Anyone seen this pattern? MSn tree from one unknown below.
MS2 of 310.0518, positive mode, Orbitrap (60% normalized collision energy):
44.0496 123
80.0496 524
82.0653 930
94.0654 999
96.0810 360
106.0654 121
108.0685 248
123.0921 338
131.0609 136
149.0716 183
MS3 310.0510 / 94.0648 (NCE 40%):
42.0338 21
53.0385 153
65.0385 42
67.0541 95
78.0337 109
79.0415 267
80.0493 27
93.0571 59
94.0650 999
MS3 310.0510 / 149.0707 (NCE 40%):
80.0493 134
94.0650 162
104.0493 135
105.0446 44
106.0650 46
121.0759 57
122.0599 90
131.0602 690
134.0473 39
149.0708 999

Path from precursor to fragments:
C14H14Cl2N3O+, minus C8H6Cl2N2O gives C6H8N+
C14H14Cl2N3O+, minus C6H5Cl2N gives C8H9N2O+
Q: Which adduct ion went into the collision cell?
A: [M+H-H2O]+
Q: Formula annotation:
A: C14H15Cl2N3O2
Q: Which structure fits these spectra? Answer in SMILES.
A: Cn1cccc1C(O)CNC(=O)Nc1ccc(Cl)c(Cl)c1
